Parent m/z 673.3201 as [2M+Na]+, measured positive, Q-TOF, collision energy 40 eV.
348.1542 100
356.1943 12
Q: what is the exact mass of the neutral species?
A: 325.1651
Q: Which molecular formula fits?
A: C16H19N7O
